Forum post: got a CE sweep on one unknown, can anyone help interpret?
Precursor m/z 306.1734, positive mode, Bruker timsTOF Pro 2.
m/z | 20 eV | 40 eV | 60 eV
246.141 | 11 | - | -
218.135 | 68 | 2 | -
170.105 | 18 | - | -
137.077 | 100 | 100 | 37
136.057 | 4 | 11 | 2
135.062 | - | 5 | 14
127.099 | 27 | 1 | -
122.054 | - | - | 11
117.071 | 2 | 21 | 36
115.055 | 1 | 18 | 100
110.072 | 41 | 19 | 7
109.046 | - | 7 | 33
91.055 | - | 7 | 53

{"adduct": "[M+H]+", "fragments": "246.141 C14H17FN3+, 170.105 C6H12N5O+, 137.077 C9H10F+, 135.062 C9H8F+, 127.099 C5H11N4+, 122.054 C8H7F+, 109.046 C7H6F+", "formula": "C15H20FN5O", "smiles": "Cc1cc(F)ccc1C(C)n1cc(C(C)(C)NC(N)=O)nn1"}
